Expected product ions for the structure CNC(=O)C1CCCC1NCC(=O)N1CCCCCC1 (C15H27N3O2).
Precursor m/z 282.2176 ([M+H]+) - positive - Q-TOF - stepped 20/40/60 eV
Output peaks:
|mass/charge|I(rel)|
|:-:|:-:|
|282.218|100|
|100.113|43|
|126.092|38|
|124.076|28|
|95.050|27|
|155.118|20|
|251.176|15|
|157.134|13|
|96.082|13|
|152.071|11|
|264.208|11|
|98.097|6|
|108.081|5|
|137.108|5|
|67.055|5|
|81.071|4|
Collision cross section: 172.9
